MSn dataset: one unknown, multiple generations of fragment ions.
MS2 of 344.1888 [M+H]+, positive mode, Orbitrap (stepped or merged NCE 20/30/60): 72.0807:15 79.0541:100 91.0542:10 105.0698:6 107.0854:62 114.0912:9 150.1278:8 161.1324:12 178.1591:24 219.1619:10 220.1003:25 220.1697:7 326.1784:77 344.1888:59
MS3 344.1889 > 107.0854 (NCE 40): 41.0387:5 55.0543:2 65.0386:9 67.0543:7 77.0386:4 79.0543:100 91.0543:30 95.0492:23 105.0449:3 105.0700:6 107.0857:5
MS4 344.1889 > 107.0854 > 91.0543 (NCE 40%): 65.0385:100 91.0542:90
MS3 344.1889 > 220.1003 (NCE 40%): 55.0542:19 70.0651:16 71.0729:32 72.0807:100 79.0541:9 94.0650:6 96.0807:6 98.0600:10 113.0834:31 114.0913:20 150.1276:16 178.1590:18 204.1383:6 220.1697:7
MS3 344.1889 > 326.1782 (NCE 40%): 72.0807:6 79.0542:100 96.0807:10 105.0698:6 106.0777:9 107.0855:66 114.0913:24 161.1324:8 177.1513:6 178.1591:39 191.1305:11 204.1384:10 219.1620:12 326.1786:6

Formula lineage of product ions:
C17H30NO4S+ -(C9H19NO4S)-> C8H11+ -(CH4)-> C7H7+
C17H30NO4S+ -(C8H12O)-> C9H18NO3S+
C17H30NO4S+ -(H2O)-> C17H28NO3S+
FORMULA	C17H29NO4S
SMILES	CC(C)S(=O)(=O)CC(=O)N1CC(C)(C)OC2(CC3CCC2C3)C1
